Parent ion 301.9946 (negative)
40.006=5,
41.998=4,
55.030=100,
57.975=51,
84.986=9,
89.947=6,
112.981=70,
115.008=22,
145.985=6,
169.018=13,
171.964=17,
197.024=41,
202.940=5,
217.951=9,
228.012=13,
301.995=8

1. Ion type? [M-H]-
2. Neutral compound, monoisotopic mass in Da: 303.0031
3. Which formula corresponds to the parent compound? C7H9N7OS3
4. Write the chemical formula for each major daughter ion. 228.012 C5H6N7S2-; 217.951 C5H4N3OS3-; 171.964 C4H2N3OS2-; 145.985 C3H4N3S2-; 115.008 C2H3N4S-; 112.981 C3HN2OS-; 84.986 C2HN2S-; 57.975 CNS-
5. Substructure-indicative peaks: 41.998 = cyanate
6. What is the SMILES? CSc1nnc(NC(=O)CSc2nnnn2C)s1
7. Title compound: N-[5-(methylsulfanyl)-1,3,4-thiadiazol-2-yl]-2-[(1-methyl-1H-tetrazol-5-yl)sulfanyl]acetamide
8. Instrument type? Orbitrap ID-X
9. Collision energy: NCE 30
